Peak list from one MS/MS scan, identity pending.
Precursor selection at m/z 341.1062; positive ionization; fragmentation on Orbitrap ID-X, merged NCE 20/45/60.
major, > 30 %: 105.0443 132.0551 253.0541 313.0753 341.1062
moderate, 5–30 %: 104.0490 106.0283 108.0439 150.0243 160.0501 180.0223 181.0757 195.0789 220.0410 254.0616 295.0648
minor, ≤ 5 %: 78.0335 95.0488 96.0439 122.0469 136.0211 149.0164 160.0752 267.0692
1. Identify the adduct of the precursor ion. [M+H]+
2. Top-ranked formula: C17H16N4O2S
3. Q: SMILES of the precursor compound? CCOC(=O)CSc1nnc(-c2cccnc2)n1-c1ccccc1
